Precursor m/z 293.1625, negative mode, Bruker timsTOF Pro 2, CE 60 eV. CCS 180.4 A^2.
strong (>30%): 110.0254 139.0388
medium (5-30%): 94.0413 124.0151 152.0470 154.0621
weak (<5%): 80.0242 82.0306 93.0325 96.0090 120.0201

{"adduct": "[M-H]-", "formula": "C14H22N4O3", "smiles": "COC(=O)c1cc(NC(=O)NCC2(C(C)C)CC2)n(C)n1"}
